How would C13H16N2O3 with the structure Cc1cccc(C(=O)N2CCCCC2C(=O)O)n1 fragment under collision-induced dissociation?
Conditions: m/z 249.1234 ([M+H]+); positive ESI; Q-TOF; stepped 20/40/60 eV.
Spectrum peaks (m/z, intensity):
65.0388/11.1 C5H5+
84.0810/23.4 C5H10N+
92.0497/100.0 C6H6N+
120.0446/15.1 C7H6NO+
203.1184/59.7 C12H15N2O+
249.1237/28.3 C13H17N2O3+
CCS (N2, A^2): 154.2
